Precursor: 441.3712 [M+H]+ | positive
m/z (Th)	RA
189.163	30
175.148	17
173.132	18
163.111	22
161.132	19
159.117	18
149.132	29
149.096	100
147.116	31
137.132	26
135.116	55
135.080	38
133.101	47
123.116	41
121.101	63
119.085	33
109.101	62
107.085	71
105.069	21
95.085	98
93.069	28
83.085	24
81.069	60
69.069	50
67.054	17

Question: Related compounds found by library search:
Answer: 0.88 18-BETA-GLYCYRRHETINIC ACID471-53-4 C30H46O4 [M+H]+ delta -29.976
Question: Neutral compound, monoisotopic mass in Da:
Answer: 440.3654
Question: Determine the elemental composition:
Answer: C30H48O2
Question: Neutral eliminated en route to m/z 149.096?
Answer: C20H36O
Question: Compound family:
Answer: Lipids and lipid-like molecules / Prenol lipids
Question: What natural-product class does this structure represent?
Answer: Terpenoids / Triterpenoids
Question: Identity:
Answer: neoilexonol
Question: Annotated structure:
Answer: CC1CCC2(C)CCC3(C)C(=CC(=O)C4C5(C)CCC(O)C(C)(C)C5CCC43C)C2C1C
Question: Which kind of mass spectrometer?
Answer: Orbitrap ID-X
Question: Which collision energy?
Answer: 60% (normalized)
